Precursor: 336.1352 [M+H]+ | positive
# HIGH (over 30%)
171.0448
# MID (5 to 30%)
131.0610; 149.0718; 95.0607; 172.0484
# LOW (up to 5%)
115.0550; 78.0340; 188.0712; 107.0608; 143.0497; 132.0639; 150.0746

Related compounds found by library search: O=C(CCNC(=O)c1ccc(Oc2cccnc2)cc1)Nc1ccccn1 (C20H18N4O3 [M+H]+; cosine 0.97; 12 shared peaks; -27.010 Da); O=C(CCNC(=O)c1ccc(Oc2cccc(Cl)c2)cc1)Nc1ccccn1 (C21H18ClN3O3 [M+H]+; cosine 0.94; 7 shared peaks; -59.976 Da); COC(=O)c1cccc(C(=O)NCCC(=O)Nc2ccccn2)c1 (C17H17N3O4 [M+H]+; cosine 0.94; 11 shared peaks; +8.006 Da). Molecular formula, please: C19H17N3O3. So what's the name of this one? 3-[(3-phenylfuran-2-yl)formamido]-N-(pyridin-2-yl)propanamide. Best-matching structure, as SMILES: O=C(CCNC(=O)c1occc1-c1ccccc1)Nc1ccccn1. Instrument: Bruker timsTOF Pro 2. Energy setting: 40 eV. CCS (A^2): 176.2.
